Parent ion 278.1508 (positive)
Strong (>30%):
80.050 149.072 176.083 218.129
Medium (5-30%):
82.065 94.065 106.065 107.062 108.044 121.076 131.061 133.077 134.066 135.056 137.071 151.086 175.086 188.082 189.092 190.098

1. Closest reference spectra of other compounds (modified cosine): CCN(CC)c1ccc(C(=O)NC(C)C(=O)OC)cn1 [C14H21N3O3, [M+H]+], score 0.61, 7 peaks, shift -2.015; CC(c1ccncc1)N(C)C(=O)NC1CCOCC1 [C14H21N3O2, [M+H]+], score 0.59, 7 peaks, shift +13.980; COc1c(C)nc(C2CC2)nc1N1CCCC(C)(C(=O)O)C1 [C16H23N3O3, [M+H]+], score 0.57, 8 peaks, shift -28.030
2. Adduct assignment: [M+H]+
3. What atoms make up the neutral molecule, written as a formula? C14H19N3O3
4. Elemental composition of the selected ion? C14H20N3O3+
5. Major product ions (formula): 218.129 C12H16N3O+, 176.083 C9H10N3O+, 149.072 C8H9N2O+, 135.056 C7H7N2O+, 80.050 C5H6N+
6. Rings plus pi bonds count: 7
7. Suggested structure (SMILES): COc1c(C)nc(C2CC2)nc1N1CCC(C(=O)O)C1
8. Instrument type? Bruker timsTOF Pro 2
9. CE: 60 eV
10. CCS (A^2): 163.7
